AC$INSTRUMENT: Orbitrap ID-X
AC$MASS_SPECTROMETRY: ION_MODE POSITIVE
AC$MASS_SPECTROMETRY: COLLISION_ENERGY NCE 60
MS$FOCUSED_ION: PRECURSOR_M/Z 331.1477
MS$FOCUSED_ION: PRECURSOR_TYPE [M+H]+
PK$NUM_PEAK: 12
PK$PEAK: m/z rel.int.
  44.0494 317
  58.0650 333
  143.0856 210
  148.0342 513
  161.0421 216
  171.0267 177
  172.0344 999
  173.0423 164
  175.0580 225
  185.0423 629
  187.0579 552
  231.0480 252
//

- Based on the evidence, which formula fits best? C18H22N2O2S
- What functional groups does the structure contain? ester, tertiary amine, nitrile, benzene ring, thiophene
- Candidate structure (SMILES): CCOC(=O)C(C#N)(CCN(C)C)c1csc2ccc(C)cc12
